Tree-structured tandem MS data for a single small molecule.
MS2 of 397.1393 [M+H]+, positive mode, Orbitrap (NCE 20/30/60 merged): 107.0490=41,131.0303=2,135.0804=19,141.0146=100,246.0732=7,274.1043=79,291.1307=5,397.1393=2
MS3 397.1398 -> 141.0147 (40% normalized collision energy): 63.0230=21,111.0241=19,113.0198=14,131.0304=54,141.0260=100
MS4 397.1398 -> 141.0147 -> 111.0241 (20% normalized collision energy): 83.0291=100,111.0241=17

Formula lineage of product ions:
C19H23F2N2O3S+ -(C12H20N2O2S)-> C7H3F2O+
1. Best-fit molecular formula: C19H22F2N2O3S
2. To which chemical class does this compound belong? Benzene and substituted derivatives / Anilides
3. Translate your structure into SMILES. CC(CNS(=O)(=O)C(C)C)c1ccc(NC(=O)c2cc(F)cc(F)c2)cc1
